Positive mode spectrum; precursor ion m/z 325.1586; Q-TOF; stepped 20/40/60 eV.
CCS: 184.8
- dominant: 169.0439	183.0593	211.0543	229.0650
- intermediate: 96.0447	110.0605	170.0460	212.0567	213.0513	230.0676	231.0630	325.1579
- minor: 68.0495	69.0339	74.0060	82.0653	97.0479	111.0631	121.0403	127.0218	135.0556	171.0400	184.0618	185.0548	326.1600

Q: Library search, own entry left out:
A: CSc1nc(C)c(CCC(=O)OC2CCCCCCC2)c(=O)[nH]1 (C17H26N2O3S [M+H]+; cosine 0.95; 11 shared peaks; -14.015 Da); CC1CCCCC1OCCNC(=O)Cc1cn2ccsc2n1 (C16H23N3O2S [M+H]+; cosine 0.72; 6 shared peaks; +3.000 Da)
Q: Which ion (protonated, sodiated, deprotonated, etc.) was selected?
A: [M+H]+
Q: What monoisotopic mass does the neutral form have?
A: 324.1508
Q: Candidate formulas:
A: C16H24N2O3S (+1.7 ppm), C13H22F6O2 (-3.3 ppm), C14H29O4PS (-3.4 ppm), C12H24N2O8 (-6.0 ppm), C12H26ClN4O2P (+9.7 ppm); 39 CHNOPSFCl formulas within 10 ppm
Q: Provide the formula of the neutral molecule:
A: C16H24N2O3S
Q: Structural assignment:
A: CSc1nc(C)c(CCC(=O)OC2CCCCCC2)c(=O)[nH]1
